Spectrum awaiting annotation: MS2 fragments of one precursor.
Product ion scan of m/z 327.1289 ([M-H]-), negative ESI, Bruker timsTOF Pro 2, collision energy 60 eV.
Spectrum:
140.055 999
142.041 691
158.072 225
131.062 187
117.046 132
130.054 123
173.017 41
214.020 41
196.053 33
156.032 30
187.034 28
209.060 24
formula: C17H20N4OS
smiles: CN(Cc1nc2ccccc2[nH]1)C(=O)c1cnc(C(C)(C)C)s1
name: N-[(1H-1,3-benzodiazol-2-yl)methyl]-2-tert-butyl-N-methyl-1,3-thiazole-5-carboxamide
